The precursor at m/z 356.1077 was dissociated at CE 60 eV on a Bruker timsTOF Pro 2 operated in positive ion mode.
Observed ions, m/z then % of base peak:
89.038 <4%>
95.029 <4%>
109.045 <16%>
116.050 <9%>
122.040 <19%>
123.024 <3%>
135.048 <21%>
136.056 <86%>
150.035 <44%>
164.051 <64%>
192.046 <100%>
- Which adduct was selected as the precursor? [M+H]+
- Molecular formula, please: C15H18FN3O4S
- Identify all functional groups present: amide, lactam, sulfonamide, benzene ring, pyrrolidine, aryl fluoride
- Can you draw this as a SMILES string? CNS(=O)(=O)C1CCN(C(=O)c2cc3c(cc2F)NC(=O)CC3)C1
- What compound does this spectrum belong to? 1-(7-fluoro-2-oxo-1,2,3,4-tetrahydroquinoline-6-carbonyl)-N-methylpyrrolidine-3-sulfonamide
